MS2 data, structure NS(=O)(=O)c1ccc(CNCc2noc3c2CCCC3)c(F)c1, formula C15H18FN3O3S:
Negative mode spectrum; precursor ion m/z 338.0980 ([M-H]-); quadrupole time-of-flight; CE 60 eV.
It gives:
{"mz_values": [63.963, 77.966, 78.974, 79.982, 122.061, 124.056, 187.011, 215.030], "intensity_values": [3, 2, 2, 3, 6, 9, 100, 3]}
